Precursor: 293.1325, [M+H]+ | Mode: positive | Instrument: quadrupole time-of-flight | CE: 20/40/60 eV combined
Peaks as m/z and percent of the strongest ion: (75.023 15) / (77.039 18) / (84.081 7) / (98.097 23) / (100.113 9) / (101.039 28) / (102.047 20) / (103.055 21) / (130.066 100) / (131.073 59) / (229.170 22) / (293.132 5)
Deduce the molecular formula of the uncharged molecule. C15H20N2O2S
Annotation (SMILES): C#Cc1cccc(N(C)S(=O)(=O)N2CCCC(C)C2)c1
